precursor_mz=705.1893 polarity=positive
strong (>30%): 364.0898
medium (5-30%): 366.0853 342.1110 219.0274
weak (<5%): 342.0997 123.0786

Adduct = [2M+Na]+
Formula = C18H16FN3OS
Fragments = 219.0274 C12H8FOS+
Groups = amide, benzene ring, thiophene, pyrimidine, aryl fluoride
Smiles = c1(-c2ccc(F)cc2)cc(C(=O)NCc2ccnc(C)n2)sc1C
Name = 4-(4-fluorophenyl)-5-methyl-N-[(2-methylpyrimidin-4-yl)methyl]thiophene-2-carboxamide
Instrument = Bruker timsTOF Pro 2
Collision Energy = stepped 20/40/60 eV
Ccs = 264.5
